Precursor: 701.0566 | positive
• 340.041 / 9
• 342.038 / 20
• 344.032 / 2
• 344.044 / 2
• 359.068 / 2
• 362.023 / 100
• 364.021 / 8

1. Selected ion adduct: [2M+Na]+
2. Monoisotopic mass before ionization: 339.0332
3. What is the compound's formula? C15H14ClNO4S
4. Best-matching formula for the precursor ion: C30H28Cl2N2NaO8S2+
5. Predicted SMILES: O=C(O)C(c1ccccc1)N(C)S(=O)(=O)c1ccccc1Cl
6. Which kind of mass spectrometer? Bruker timsTOF Pro 2
7. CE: 20 eV
8. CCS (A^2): 250.8
